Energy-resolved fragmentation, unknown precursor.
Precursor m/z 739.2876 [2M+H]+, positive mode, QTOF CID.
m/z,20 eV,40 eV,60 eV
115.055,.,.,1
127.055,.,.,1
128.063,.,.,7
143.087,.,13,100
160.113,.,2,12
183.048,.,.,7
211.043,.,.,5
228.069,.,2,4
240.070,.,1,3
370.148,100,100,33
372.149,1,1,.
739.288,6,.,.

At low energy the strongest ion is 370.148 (C21H24NO3S+), but at high energy 143.087 (C11H11+) outgrows it.
Q: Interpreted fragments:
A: 370.148 C21H24NO3S+; 160.113 C11H14N+; 143.087 C11H11+
Q: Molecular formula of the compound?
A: C21H23NO3S
Q: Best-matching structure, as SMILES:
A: CCS(=O)(=O)c1cccc(CC(=O)N2CC3CCC2c2ccccc23)c1
